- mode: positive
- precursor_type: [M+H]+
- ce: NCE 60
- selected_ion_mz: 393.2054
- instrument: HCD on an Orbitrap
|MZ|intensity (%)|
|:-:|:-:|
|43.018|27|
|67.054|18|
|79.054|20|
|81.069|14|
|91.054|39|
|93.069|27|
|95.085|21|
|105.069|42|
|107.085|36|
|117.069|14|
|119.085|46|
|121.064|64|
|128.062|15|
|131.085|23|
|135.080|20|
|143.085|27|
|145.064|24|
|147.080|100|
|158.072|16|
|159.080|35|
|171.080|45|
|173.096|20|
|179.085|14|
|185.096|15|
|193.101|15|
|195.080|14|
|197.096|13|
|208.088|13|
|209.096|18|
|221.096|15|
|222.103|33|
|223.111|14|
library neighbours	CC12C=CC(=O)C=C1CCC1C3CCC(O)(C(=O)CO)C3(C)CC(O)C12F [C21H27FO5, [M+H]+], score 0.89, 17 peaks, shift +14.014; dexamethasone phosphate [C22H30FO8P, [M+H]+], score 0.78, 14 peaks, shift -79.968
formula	C22H29FO5
fragments	171.080 C12H11O+; 159.080 C11H11O+; 147.080 C10H11O+; 121.064 C8H9O+; 119.085 C9H11+; 107.085 C8H11+; 105.069 C8H9+; 91.054 C7H7+
groups	ketone; alcohol; steroid-type tetracycle
smiles	CC1CC2C3CCC4=CC(=O)C=CC4(C)C3(F)C(O)CC2(C)C1(O)C(=O)CO
